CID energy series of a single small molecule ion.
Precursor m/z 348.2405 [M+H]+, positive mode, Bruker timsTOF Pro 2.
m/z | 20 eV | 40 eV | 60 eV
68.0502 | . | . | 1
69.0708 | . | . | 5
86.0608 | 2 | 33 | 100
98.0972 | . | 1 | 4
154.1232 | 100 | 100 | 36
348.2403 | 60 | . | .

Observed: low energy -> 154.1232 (C9H16NO+) base peak; high energy -> 86.0608 (C4H8NO+) base peak.
- Which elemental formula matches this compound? C18H29N5O2
- Compound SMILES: O=C(C1COCCN1C1CCCC1)N1CCC(Cn2cncn2)CC1
